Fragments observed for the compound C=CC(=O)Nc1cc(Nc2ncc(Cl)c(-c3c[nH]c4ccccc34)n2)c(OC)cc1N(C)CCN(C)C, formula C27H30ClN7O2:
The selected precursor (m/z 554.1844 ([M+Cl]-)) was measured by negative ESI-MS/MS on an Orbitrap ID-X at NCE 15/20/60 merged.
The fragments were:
strong (>30%): 518.2052
medium (5-30%): 305.1221 459.1334 516.1883
weak (<5%): 243.0438 257.1027 304.1189 389.0895
